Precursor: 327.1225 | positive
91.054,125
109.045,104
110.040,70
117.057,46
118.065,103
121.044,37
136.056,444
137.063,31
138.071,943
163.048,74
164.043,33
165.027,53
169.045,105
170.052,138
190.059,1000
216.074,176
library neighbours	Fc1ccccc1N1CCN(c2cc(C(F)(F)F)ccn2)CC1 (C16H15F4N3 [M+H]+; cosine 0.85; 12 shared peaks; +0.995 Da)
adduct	[M+H]+
neutral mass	326.1155
formula	C15H14F4N4
fragments	190.059 C7H7F3N3+, 138.071 C8H9FN+, 136.056 C8H7FN+
diagnostic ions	109.045 = fluorobenzyl
smiles	Fc1ccc(N2CCN(c3nccc(C(F)(F)F)n3)CC2)cc1
instrument	Orbitrap ID-X
collision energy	60% (normalized)
